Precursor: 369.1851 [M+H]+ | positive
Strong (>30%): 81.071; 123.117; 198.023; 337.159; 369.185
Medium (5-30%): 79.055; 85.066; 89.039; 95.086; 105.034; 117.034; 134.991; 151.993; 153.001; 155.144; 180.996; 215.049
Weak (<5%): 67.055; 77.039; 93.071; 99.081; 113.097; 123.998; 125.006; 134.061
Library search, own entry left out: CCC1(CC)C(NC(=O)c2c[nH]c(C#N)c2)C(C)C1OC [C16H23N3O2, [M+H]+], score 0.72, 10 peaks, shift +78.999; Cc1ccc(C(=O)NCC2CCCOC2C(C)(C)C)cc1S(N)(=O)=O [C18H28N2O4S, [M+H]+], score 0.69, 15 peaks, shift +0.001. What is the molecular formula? C18H28N2O4S. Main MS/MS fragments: 337.159 C17H25N2O3S+, 198.023 C8H8NO3S+, 180.996 C8H5O3S+, 155.144 C10H19O+, 123.117 C9H15+, 95.086 C7H11+, 81.071 C6H9+, 79.055 C6H7+. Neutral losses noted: CH4O (methanol) to 337.159. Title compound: N-(2,2-diethyl-3-methoxy-4-methylcyclobutyl)-5-methyl-2-sulfamoylbenzamide. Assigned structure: CCC1(CC)C(NC(=O)c2cc(C)ccc2S(N)(=O)=O)C(C)C1OC. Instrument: Bruker timsTOF Pro 2. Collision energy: 20/40/60 eV combined. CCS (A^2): 194.1.
